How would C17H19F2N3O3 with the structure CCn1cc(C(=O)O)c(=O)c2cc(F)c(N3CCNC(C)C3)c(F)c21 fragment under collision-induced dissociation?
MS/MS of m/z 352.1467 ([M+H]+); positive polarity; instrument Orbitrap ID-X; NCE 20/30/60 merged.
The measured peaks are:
44.0493:14 194.0646:13 195.0487:9 203.0611:8 222.0596:9 223.0677:12 237.0830:46 251.0985:20 265.1142:97 288.1505:14 308.1567:88 352.1462:100
